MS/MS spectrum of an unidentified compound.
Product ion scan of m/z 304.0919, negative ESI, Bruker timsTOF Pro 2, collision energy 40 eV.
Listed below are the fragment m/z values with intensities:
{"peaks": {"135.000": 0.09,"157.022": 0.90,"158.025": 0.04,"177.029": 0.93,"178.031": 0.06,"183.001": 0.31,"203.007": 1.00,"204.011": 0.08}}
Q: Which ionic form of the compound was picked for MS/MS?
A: [M-H]-
Q: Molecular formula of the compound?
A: C12H14F3N3O3
Q: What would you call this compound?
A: 1-(oxan-4-yl)-3-[2-oxo-5-(trifluoromethyl)-1,2-dihydropyridin-3-yl]urea
Q: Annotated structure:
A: O=C(Nc1cc(C(F)(F)F)c[nH]c1=O)NC1CCOCC1
